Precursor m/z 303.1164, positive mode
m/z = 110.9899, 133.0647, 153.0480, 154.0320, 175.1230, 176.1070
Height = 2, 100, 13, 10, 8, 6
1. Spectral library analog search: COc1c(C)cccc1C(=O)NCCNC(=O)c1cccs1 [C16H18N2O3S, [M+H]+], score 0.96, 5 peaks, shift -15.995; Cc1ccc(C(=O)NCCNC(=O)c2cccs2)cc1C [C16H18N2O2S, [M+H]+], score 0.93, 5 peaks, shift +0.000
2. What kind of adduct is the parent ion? [M+H]+
3. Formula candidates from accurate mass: C14H12F2N6 (-0.1 ppm), C7H20FN6O2PS (+0.4 ppm), C10H17F3N2O5 (+0.6 ppm), C16H18N2O2S (+0.7 ppm), C10H24Cl2N4S (-2.5 ppm); 23 CHNOPSFCl formulas within 5 ppm
4. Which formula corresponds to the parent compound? C16H18N2O2S
5. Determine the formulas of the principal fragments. 176.1070 C11H14NO+; 175.1230 C11H15N2+; 154.0320 C7H8NOS+; 153.0480 C7H9N2S+; 133.0647 C9H9O+
6. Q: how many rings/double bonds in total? 9
7. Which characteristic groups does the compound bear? amide; benzene ring; thiophene
8. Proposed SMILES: c1cc(CC)ccc1C(=O)NCCNC(=O)c1cccs1
9. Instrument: Orbitrap ID-X
10. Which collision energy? NCE 30%
